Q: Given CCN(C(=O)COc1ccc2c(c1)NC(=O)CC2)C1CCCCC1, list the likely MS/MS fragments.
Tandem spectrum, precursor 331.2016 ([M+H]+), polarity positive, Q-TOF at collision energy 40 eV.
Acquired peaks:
mz_values <- c(83.086, 86.060, 87.068, 88.076, 118.066, 122.061, 126.128, 134.061, 135.069, 146.061, 148.076, 163.064, 164.071, 176.071, 204.066, 249.124)
intensity_values <- c(7, 8, 4, 10, 6, 4, 7, 5, 14, 42, 22, 34, 34, 100, 9, 8)
